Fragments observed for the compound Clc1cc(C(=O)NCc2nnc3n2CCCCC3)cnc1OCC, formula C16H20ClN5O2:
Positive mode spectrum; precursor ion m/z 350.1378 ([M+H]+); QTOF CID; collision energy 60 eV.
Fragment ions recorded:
[155.9851, 100] C6H3ClNO2+,[127.9902, 53] C5H3ClNO+,[72.9847, 19],[150.1033, 14] C8H12N3+,[99.9954, 9] C4H3ClN+,[138.1032, 8] C7H12N3+,[96.0562, 7] C4H6N3+,[96.0819, 4] C6H10N+
